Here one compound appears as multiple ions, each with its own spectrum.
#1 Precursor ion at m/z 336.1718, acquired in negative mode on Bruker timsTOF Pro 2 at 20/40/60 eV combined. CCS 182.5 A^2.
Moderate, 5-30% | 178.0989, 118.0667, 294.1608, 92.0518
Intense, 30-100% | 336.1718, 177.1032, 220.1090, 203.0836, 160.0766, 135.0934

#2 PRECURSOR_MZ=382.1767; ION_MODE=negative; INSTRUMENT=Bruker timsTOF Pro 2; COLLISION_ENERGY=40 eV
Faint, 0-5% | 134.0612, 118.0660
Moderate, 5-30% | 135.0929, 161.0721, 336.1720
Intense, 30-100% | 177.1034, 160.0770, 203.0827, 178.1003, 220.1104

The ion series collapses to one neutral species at 337.1791 from 336.1718 as [M-H]-; 337.1785 from 382.1767 as [M+HCOO]-.
1. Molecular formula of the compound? C20H23N3O2
2. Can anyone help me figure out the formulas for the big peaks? from the [M-H]- precursor, 220.1090 C11H14N3O2-, 203.0836 C11H11N2O2-, 177.1032 C10H13N2O-, 160.0766 C10H10NO-, 135.0934 C8H11N2-
3. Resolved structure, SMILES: CC(=O)Nc1cccc(C(C)NC(=O)NC2Cc3ccccc3C2)c1
